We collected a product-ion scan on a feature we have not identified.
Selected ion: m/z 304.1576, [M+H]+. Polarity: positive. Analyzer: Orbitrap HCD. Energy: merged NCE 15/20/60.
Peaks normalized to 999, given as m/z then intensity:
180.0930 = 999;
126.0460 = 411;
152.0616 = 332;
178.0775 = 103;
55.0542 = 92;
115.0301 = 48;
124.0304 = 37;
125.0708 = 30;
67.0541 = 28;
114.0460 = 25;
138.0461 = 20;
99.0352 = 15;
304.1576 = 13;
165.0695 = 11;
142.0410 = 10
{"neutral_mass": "303.1495", "precursor_ion": "C15H19FN5O+", "fragments": "180.0930 C9H11FN3+; 178.0775 C9H9FN3+; 152.0616 C7H7FN3+; 126.0460 C5H5FN3+; 125.0708 C6H9N2O+; 124.0304 C5H3FN3+; 55.0542 C4H7+", "formula": "C15H18FN5O", "rdbe": "9", "groups": "aniline nitrogen; piperidine; pyrimidine; aryl fluoride", "smiles": "CCc1cnc(OC2CCN(c3ncc(F)cn3)CC2)nc1"}
